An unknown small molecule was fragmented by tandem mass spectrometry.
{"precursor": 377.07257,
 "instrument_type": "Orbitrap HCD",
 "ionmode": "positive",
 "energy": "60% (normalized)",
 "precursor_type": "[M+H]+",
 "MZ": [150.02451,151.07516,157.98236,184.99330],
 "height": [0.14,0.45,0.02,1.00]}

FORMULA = C18H17ClN2O3S
SMILES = COc1ccc(CCC(=O)Nc2nc3ccc(Cl)cc3s2)cc1OC
